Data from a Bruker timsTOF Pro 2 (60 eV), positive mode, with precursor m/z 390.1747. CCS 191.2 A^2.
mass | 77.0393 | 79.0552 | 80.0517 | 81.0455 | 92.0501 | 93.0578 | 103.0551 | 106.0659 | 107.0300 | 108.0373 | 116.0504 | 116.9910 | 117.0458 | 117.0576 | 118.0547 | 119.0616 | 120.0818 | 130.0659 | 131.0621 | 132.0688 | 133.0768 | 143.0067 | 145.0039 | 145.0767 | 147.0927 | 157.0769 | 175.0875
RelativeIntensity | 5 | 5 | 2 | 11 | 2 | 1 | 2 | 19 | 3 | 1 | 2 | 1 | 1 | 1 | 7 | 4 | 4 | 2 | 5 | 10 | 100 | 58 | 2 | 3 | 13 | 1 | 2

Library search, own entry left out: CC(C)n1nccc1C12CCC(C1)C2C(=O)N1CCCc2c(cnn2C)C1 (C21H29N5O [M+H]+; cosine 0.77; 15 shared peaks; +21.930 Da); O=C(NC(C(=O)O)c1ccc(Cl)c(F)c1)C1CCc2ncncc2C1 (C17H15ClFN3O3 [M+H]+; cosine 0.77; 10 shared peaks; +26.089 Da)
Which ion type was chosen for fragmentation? [M+H]+
Formula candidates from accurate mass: C21H25ClFN3O (+1.0 ppm), C13H32ClN5O2S2 (-3.0 ppm), C17H31Cl2F2NO2 (-6.6 ppm); 88 CHNOPSFCl formulas within 10 ppm
MolecularFormula: C21H25ClFN3O
Rings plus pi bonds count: 10
Suggested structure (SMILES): CC(C)n1nccc1C12CCC(C1)C2C(=O)N(C)Cc1ccc(F)cc1Cl
